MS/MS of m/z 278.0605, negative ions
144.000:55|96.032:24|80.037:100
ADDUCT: [M-H]-
FORMULA: C12H13N3O3S
FRAGMENTS: 144.000 C4H4N2O2S-
GROUPS: aniline nitrogen, sulfonamide, benzene ring, pyrazole
SMILES: Cc1[nH]ncc1S(=O)(=O)N1CCOc2ccccc21
NAME: 4-[(5-methyl-1H-pyrazol-4-yl)sulfonyl]-3,4-dihydro-2H-1,4-benzoxazine
INSTRUMENT: Bruker timsTOF Pro 2
COLLISION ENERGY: 40 eV
CCS: 155.4
